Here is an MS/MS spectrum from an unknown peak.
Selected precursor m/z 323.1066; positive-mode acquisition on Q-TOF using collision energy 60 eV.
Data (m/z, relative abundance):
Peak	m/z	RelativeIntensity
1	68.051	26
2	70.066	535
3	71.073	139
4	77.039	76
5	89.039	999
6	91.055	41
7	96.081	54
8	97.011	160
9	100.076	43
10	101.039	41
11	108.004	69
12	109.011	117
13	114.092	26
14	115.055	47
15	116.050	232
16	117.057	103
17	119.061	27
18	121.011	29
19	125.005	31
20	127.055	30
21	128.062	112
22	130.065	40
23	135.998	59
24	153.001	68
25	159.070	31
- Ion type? [M+H]+
- Elemental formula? C15H18N2O4S
- 2D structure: CC1CN(S(=O)(=O)c2ccccc2-c2ccno2)CC(C)O1
